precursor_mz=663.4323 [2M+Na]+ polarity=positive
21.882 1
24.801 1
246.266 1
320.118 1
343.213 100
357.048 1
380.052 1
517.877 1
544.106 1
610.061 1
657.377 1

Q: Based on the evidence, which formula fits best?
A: C17H28N4O2
Q: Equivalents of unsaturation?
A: 6
Q: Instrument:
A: Bruker timsTOF Pro 2
Q: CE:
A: 20 eV
Q: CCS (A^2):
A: 272.5
